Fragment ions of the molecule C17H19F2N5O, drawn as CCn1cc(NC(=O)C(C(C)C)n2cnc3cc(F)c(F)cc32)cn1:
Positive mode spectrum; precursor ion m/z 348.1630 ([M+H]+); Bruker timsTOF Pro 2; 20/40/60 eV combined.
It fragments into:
| m/z | rel. int. |
|---|---|
| 83.0494 | 3 |
| 110.0353 | 11 |
| 110.0717 | 50 |
| 128.0311 | 4 |
| 138.0667 | 40 |
| 152.1188 | 7 |
| 155.0421 | 45 |
| 166.1345 | 8 |
| 194.1295 | 13 |
| 348.1640 | 100 |
CCS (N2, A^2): 178.8
